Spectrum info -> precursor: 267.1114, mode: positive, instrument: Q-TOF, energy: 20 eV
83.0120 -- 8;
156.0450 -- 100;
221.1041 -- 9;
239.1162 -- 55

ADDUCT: [M+H-H2O]+
CANDIDATE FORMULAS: C14H15F3N2O (+3.7 ppm), C16H16N2O3 (-4.9 ppm), C13H26Cl2S (+5.1 ppm), C8H17FN4O6 (+5.2 ppm), C12H20N4S2 (+6.2 ppm); 32 CHNOPSFCl formulas within 10 ppm
FORMULA: C16H16N2O3
NEUTRAL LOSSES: CO (carbon monoxide) to 239.1162, CH2O2 (formic acid (or H2O + CO)) to 221.1041
SMILES: O=C(NC1(C(=O)O)CCCC1)c1cccc2cccnc12
NAME: 1-(quinoline-8-amido)cyclopentane-1-carboxylic acid
